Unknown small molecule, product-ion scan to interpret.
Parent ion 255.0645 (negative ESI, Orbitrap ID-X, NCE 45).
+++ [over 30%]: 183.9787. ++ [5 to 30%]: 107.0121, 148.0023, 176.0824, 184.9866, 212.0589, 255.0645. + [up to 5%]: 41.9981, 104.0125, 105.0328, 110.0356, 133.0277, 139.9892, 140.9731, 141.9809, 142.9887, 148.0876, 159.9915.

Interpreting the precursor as [M-H]- gives M = 255.0645 + 1.0073, i.e. 256.0718 Da.
Mass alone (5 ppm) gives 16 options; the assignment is C10H13ClN4O2, error -3.6 ppm, RDBE 6.
Top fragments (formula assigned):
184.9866 C5H2ClN4O2-, loss of C5H10
183.9787 C5HClN4O2-, loss of C5H11
148.0023 C5N4O2-, loss of C5H12Cl
41.9981 CNO-, loss of C9H12ClN3O; cyanate
Portions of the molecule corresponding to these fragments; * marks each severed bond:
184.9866 *n1c(=O)[nH]c(=O)c2[nH]c(Cl)nc21
183.9787 *n1c(=O)[nH]c(=O)c2[nH]c(Cl)nc21
148.0023 *c1nc2c([nH]1)c(=O)[nH]c(=O)n2*
What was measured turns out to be CCCCCn1c(=O)[nH]c(=O)c2[nH]c(Cl)nc21, i.e. C10H13ClN4O2.
Which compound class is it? Imidazopyrimidines / Purines and purine derivatives
